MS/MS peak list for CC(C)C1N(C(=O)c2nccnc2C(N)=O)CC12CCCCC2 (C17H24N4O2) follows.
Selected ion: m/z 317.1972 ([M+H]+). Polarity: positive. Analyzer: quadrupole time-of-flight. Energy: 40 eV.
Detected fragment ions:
67.055	4	C5H7+
69.070	3	C5H9+
79.030	17	C4H3N2+
81.070	8	C6H9+
93.070	2	C7H9+
94.041	2	C4H4N3+
95.086	40	C7H11+
109.102	6	C8H13+
122.035	9	C5H4N3O+
150.030	100	C6H4N3O2+
162.030	4	C7H4N3O2+
